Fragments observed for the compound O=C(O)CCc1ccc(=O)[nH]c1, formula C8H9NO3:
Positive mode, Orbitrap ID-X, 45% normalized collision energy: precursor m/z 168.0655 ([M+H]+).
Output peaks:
Product m/z:
168.066; 122.060; 109.052; 108.044; 104.049; 96.044; 95.049; 94.065; 80.049; 79.054; 77.038; 67.054; 53.038; 43.018
Int.:
30; 50; 100; 90; 66; 14; 21; 20; 46; 6; 13; 11; 11; 4
